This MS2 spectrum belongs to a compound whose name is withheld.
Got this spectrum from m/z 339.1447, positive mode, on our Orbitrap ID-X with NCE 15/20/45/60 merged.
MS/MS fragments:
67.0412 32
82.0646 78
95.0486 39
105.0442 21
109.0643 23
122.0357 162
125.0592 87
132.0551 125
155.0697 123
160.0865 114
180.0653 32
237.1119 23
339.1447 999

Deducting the [M+H]+ adduct from the precursor gives 339.1447 - 1.0073 = 338.1374 Da.
Formula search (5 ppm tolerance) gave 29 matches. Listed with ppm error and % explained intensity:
C18H18N4O3 -1.4 ppm, 100%
C12H19N8O2P +1.7 ppm, 79%
C11H15FN10O2 +3.2 ppm, 82%
C15H19FN4O4 -4.8 ppm, 100%
Result: C18H18N4O3 (-1.4 ppm, RDBE 12). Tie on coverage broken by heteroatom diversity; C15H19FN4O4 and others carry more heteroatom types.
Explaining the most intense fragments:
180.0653 C9H10NO3+, loss of C9H9N3
160.0865 C9H10N3+, loss of C9H9NO3
132.0551 C7H6N3+, loss of C11H13NO3
125.0592 C7H9O2+, loss of C11H10N4O
95.0486 C6H7O+, loss of C12H12N4O2
Output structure COc1cc(NC(=O)c2ccc3nc(C4CC4)cn3n2)cc(OC)c1, formula C18H18N4O3.
